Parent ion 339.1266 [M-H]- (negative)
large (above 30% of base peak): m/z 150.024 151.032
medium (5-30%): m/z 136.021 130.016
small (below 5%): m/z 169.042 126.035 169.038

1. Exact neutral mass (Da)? 340.1336
2. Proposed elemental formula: C18H17FN4O2
3. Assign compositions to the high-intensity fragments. 151.032 C7H4FN2O-, 150.024 C7H3FN2O-, 136.021 C7H3FNO-, 130.016 C7H2N2O-
4. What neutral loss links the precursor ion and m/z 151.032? C11H12N2O
5. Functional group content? lactam; benzene ring; pyridine; aryl fluoride
6. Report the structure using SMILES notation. Fc1ccc2oc(NCC3CC(=O)N(C)C3c3cccnc3)nc2c1
7. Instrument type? Bruker timsTOF Pro 2
8. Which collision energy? 60 eV
9. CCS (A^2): 180.2
